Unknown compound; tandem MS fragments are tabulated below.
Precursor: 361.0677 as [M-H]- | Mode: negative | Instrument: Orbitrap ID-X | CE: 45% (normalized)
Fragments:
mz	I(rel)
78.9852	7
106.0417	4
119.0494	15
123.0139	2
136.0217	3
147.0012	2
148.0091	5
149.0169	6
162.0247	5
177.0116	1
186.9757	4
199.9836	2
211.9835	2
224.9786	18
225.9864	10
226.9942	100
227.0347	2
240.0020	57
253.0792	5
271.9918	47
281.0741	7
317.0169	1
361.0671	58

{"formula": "C17H18N2O3S2", "smiles": "COc1ccc(CCNc2nc3c(S(C)(=O)=O)cccc3s2)cc1"}
